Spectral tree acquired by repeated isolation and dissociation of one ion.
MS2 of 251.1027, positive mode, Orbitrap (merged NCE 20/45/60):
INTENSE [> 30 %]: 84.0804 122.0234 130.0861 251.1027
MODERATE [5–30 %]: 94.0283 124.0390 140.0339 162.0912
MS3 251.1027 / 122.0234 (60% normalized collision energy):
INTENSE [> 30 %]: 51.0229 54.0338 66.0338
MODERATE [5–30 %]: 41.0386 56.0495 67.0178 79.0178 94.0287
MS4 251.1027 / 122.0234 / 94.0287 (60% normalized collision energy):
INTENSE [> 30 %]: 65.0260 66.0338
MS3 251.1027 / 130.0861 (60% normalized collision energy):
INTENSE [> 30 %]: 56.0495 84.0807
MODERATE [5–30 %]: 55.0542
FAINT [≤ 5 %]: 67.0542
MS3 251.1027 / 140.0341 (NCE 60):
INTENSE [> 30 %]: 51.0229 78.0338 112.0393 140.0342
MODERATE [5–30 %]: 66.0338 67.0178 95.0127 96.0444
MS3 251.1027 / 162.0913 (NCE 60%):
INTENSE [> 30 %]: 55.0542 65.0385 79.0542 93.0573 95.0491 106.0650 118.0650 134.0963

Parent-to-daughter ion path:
C12H15N2O4+, minus C6H11NO2 gives C6H4NO2+, minus CO gives C5H4NO+
C12H15N2O4+, minus C6H3NO2 gives C6H12NO2+
C12H15N2O4+, minus C6H9NO gives C6H6NO3+
So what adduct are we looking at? [M+H]+. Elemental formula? C12H14N2O4. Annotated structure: O=C(O)C1CCCCN1C(=O)c1ccc(=O)[nH]c1.
